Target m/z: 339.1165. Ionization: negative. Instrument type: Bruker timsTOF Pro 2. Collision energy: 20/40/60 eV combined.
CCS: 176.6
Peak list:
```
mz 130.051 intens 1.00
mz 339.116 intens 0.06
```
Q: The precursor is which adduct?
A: [M-H]-
Q: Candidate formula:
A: C16H18F2N2O4
Q: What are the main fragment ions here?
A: 130.051 C5H8NO3-
Q: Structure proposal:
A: O=C(O)C1CN(C(=O)NC2CC(c3cc(F)cc(F)c3)C2)CCO1
